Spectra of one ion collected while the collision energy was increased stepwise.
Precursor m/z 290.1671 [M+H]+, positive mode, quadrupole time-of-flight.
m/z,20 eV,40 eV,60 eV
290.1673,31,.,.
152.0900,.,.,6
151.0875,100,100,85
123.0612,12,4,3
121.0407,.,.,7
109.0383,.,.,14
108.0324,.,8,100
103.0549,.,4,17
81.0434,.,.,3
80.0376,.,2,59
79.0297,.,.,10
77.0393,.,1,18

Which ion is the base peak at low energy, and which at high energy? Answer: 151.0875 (C8H11N2O+) and 108.0324 (C5H4N2O+), respectively.
1. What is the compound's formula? C16H20FN3O
2. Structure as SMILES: CC(C)Cc1cc(C(=O)NCCc2ccc(F)cc2)[nH]n1
